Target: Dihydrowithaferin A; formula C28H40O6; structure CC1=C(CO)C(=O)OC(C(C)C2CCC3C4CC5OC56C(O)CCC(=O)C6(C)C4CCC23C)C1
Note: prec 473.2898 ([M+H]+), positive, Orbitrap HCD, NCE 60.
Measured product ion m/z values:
mz[65.038]=17 C5H5+;mz[67.054]=100 C5H7+;mz[81.069]=7 C6H9+;mz[93.069]=7 C7H9+;mz[95.049]=12 C6H7O+;mz[105.069]=7 C8H9+;mz[107.085]=8 C8H11+;mz[109.064]=5 C7H9O+;mz[131.085]=5 C10H11+;mz[143.085]=8 C11H11+;mz[145.101]=9 C11H13+;mz[147.116]=7 C11H15+
